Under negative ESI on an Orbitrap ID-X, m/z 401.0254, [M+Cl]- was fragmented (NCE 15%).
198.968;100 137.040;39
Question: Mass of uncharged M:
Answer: 366.0560
Question: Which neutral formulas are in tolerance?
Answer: C23H11ClN2O (0.0 ppm), C18H16F2O2S2 (+0.1 ppm), C11H18Cl2F2N2O5 (-0.2 ppm), C14H20Cl2N2O3S (-3.2 ppm); 85 CHNOPSFCl formulas within 5 ppm
Question: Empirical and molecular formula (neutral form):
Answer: C18H16F2O2S2
Question: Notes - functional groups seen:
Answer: ketone, thioether, benzene ring, aryl fluoride
Question: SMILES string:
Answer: O=C(CSCCSCC(=O)c1ccc(F)cc1)c1ccc(F)cc1
